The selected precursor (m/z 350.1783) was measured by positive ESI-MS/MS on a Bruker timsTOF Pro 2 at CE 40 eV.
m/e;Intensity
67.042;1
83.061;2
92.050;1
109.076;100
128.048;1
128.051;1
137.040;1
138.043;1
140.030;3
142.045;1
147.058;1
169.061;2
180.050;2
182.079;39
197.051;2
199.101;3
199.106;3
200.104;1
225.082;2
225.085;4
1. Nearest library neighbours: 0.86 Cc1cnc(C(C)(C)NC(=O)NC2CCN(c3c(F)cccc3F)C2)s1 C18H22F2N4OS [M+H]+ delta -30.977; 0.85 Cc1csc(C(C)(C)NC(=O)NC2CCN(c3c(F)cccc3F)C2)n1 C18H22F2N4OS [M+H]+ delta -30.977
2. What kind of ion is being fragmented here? [M+H]+
3. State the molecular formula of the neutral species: C17H21F2N5O
4. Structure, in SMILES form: CC(NC(=O)NC1CCN(c2ccc(F)cc2F)C1)c1cnn(C)c1
